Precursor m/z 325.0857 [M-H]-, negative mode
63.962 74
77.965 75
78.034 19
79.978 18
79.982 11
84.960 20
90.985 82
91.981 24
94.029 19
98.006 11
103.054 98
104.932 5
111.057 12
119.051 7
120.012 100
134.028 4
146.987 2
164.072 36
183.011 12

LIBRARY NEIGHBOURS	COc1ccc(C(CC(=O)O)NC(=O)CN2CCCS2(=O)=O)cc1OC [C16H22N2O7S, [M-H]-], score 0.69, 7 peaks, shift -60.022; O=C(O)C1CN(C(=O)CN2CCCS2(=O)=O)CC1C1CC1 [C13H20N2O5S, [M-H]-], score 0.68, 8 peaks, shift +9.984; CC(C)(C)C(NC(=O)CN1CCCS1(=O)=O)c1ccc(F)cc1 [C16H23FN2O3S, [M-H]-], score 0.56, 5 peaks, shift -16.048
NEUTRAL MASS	326.0936
CANDIDATE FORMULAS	C14H18N2O5S (-2.0 ppm), C13H16FN4O3P (-4.4 ppm), C8H16F2N8S2 (+6.9 ppm), C19H15FO4 (-7.5 ppm); 73 CHNOPSFCl formulas within 10 ppm
FORMULA	C14H18N2O5S
FRAGMENTS	120.012 C3H6NO2S-; 103.054 C8H7-; 90.985 C2H3O2S-
GROUPS	carboxylic acid; amide; sulfonamide; benzene ring
SMILES	O=C(O)CC(NC(=O)CN1CCCS1(=O)=O)c1ccccc1
NAME	3-[2-(1,1-dioxo-1lambda6,2-thiazolidin-2-yl)acetamido]-3-phenylpropanoic acid
INSTRUMENT	Bruker timsTOF Pro 2
COLLISION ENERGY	60 eV
CCS	184.4
